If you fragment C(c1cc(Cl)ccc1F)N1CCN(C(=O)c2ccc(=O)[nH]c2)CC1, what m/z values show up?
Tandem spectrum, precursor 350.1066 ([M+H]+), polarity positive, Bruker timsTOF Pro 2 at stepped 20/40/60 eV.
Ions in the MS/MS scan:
|m/z (Th)|relative abundance|label|
|---|---|---|
|350.107|73|C17H18ClFN3O2+|
|307.065|4|C15H13ClFN2O2+|
|229.091|73|C11H15ClFN2+|
|227.075|3|C11H13ClFN2+|
|186.049|2|C9H10ClFN+|
|165.067|2|C8H9N2O2+|
|143.007|34|C7H5ClF+|
|122.024|100|C6H4NO2+|
|94.030|18||
|85.077|3|C4H9N2+|
